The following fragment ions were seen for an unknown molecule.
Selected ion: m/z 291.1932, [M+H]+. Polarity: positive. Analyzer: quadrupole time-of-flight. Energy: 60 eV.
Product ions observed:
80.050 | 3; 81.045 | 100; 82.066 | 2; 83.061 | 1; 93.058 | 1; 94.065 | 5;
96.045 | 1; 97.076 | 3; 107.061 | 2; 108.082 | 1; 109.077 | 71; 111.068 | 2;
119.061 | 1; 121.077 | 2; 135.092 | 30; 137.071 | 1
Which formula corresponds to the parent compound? C14H22N6O. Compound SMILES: CCn1cncc1CN1CC(OC)C(c2cn(C)nn2)C1. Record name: 4-[(3S,4S)-1-[(1-ethyl-1H-imidazol-5-yl)methyl]-4-methoxypyrrolidin-3-yl]-1-methyl-1H-1,2,3-triazole.
